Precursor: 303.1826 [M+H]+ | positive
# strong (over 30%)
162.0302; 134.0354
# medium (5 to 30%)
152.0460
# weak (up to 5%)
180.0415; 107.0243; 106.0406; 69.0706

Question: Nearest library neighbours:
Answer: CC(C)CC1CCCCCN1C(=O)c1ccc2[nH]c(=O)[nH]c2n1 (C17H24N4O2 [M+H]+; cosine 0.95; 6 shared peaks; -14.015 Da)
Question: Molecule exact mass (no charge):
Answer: 302.1743
Question: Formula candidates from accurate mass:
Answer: C9H22N10S (+1.2 ppm), C8H24ClFN8O (+2.5 ppm), C16H22N4O2 (+3.5 ppm); 18 CHNOPSFCl formulas within 10 ppm
Question: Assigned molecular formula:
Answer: C16H22N4O2
Question: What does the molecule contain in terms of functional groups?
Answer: amide; pyridine; imidazole
Question: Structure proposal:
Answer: CC(C)C1CN(C(=O)c2ccc3[nH]c(=O)[nH]c3n2)C1C(C)C
Question: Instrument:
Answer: Bruker timsTOF Pro 2
Question: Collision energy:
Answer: 40 eV
